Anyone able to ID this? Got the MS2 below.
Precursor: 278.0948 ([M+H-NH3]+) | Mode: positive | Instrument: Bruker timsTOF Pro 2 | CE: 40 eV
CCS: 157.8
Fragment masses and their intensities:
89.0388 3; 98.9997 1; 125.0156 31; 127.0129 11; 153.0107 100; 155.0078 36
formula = C15H19ClN2O2
smiles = Cc1cccc(C(=O)N(C)C2(C(N)=O)CCCC2)c1Cl
